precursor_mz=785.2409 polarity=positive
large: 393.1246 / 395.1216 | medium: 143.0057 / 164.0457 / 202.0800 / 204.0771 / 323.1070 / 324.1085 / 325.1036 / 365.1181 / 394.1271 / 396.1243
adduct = [2M+H]+
neutral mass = 392.1164
formula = C17H18ClFN6O2
smiles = Cc1nc(Cn2cc(C(=O)NCC(C)(C)c3cccc(Cl)c3F)nn2)no1
instrument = Bruker timsTOF Pro 2
collision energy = 20/40/60 eV combined
ccs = 264.1
